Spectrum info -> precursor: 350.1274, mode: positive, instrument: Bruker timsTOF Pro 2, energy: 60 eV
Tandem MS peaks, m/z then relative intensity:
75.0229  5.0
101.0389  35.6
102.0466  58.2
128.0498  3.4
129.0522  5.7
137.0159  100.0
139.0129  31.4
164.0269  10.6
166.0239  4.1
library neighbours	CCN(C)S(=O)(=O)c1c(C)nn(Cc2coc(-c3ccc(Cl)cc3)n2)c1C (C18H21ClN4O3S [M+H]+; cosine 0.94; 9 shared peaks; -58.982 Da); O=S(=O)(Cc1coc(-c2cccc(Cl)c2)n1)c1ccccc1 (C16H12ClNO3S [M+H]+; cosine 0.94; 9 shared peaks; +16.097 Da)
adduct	[M+H]+
formula	C17H20ClN3O3
smiles	COCC(=O)N1CCN(Cc2coc(-c3cccc(Cl)c3)n2)CC1
name	1-(4-{[2-(3-chlorophenyl)-1,3-oxazol-4-yl]methyl}piperazin-1-yl)-2-methoxyethan-1-one
